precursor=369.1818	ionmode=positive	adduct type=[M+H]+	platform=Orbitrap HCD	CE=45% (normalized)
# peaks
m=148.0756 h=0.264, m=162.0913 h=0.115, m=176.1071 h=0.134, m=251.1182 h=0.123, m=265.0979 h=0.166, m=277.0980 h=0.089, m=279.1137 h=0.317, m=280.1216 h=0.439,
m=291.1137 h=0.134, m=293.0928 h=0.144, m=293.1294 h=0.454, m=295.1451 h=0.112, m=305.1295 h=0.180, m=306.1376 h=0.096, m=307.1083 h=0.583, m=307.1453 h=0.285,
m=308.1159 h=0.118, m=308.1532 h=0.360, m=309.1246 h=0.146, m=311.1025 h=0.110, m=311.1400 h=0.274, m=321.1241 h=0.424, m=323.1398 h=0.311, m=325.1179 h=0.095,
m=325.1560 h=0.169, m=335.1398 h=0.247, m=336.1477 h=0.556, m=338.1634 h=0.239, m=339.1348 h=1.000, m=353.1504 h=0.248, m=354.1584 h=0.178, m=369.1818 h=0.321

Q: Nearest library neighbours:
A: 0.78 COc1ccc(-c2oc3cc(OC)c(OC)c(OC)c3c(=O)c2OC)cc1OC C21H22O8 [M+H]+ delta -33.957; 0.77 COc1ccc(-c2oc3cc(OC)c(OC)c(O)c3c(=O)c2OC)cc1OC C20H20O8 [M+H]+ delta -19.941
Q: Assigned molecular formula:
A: C21H24N2O4
Q: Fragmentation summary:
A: 339.1348 C19H19N2O4+, 336.1477 C20H20N2O3+, 307.1083 C18H15N2O3+
Q: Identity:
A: Tubulin inhibitor 1
Q: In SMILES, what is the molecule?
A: O(C)c1c(OC)cc(-c2nn(C)cc2-c2ccc(OCC)cc2)cc1OC
